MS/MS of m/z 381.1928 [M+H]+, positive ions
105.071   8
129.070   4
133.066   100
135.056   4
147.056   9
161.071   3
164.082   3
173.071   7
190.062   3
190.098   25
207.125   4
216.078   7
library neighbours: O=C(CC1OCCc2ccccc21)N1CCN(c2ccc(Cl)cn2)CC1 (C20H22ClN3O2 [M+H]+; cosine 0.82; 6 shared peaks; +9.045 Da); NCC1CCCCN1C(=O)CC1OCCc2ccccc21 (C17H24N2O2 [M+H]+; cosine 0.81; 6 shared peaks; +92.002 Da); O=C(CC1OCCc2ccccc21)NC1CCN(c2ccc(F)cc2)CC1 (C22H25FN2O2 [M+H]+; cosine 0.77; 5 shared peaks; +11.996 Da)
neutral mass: 380.1848
candidate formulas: C21H24N4O3 (+1.8 ppm), C18H31ClF2N2S (-2.4 ppm), C11H22F2N10O3 (+2.8 ppm), C12H29N8O2PS (-4.4 ppm), C18H34ClO4P (-7.4 ppm); 68 CHNOPSFCl formulas within 10 ppm
formula: C21H24N4O3
smiles: NC(=O)c1cccnc1N1CCN(C(=O)CC2OCCc3ccccc32)CC1
name: 2-{4-[2-(3,4-dihydro-1H-2-benzopyran-1-yl)acetyl]piperazin-1-yl}pyridine-3-carboxamide
instrument: Bruker timsTOF Pro 2
collision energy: 40 eV
ccs: 192.8
